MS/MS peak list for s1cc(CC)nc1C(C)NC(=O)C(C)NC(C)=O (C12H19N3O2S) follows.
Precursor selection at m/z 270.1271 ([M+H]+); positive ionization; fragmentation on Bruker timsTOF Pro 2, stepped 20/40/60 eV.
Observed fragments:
70.9956 (2%)  85.0110 (2%)  86.0605 (5%)[C4H8NO+]  87.0266 (4%)  113.0714 (2%)[C5H9N2O+]  114.0555 (4%)[C5H8NO2+]  125.0300 (19%)[C6H7NS+]  140.0535 (100%)[C7H10NS+]  142.0498 (6%)  157.0799 (11%)[C7H13N2S+]
228.1166 (4%)[C10H18N3OS+]  270.1278 (6%)[C12H20N3O2S+]
Ion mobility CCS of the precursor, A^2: 157.6
